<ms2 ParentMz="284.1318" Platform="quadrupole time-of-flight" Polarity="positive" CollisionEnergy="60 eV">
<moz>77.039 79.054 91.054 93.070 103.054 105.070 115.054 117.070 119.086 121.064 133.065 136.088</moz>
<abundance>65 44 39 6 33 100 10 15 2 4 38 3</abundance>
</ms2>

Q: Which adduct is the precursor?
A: [M+H]+
Q: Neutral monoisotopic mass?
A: 283.1242
Q: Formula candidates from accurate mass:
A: C14H21NO3S (+1.1 ppm), C7H21N7OS2 (-1.3 ppm), C12H23F2NS2 (+1.9 ppm), C15H14FN5 (+4.2 ppm), C11H23Cl2N3O (+9.6 ppm); 20 CHNOPSFCl formulas within 10 ppm
Q: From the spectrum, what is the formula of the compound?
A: C14H21NO3S
Q: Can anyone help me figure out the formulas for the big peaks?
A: 117.070 C9H9+, 105.070 C8H9+, 103.054 C8H7+, 91.054 C7H7+, 77.039 C6H5+
Q: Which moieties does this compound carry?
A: methoxy; sulfonamide; benzene ring
Q: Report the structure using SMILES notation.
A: C=CCNS(=O)(=O)c1cc(C(C)C)c(C)cc1OC
